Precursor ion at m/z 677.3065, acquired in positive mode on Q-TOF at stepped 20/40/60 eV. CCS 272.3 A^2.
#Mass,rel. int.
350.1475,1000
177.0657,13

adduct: [2M+Na]+
formula: C18H21N3O3
precursor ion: C36H42N6NaO6+
fragments: 350.1475 C18H21N3NaO3+
groups: carboxylic acid, amide, benzene ring, pyrrolidine, pyrazole
smiles: CCCc1cc(C(=O)N2CC(C(=O)O)C(c3ccccc3)C2)[nH]n1
